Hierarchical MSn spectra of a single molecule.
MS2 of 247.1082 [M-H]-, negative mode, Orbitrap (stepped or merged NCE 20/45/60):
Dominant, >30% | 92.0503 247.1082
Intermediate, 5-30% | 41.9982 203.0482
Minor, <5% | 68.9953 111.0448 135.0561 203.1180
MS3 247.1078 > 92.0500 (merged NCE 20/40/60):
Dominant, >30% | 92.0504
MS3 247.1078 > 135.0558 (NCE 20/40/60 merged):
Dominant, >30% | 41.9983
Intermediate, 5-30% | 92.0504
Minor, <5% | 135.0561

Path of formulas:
C13H15N2O3- -(C7H9NO3)-> C6H6N-
C13H15N2O3- -(C6H8O2)-> C7H7N2O-
Formula	C13H16N2O3
Smiles	Cc1ccc(C(=O)NC2CCC(C(=O)O)C2)cn1
